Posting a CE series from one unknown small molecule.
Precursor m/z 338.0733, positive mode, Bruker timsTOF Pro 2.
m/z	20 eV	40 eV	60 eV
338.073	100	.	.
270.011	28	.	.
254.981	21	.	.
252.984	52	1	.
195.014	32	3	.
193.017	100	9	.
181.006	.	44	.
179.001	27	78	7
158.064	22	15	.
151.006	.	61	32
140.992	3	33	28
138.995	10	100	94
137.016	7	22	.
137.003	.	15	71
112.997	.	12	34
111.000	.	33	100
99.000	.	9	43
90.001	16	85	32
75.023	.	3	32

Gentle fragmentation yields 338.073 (C15H17ClN3O2S+) as the main ion, while stronger fragmentation makes 111.000 (C6H4Cl+) the main ion.
Question: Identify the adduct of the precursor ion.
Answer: [M+H]+
Question: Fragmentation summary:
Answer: 270.011 C10H9ClN3O2S+, 252.984 C10H6ClN2O2S+, 179.001 C8H4ClN2O+, 158.064 C7H12NOS+, 151.006 C7H4ClN2+, 111.000 C6H4Cl+, 90.001 C2H4NOS+, 75.023 C6H3+
Question: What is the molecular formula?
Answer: C15H16ClN3O2S
Question: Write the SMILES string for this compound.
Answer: O=C(CSc1nnc(-c2ccccc2Cl)o1)NC1CCCC1
